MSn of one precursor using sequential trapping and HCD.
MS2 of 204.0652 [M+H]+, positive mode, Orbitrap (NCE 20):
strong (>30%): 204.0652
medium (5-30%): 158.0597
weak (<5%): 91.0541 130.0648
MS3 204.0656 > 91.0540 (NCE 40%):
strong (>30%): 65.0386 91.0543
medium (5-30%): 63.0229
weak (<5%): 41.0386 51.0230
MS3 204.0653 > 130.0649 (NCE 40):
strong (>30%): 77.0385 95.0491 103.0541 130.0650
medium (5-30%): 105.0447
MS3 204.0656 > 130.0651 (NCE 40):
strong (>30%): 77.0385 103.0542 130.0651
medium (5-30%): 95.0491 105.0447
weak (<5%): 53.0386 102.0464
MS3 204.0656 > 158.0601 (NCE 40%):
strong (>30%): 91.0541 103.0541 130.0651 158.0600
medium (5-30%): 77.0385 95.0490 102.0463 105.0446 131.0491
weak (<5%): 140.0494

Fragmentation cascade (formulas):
C11H10NO3+ -(C4H3NO3)-> C7H7+
C11H10NO3+ -(C2H2O3)-> C9H8N+
C11H10NO3+ -(C2H2O3)-> C9H8N+
C11H10NO3+ -(CH2O2)-> C10H8NO+
Formula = C11H9NO3
Smiles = O=C(O)c1ncc(Cc2ccccc2)o1
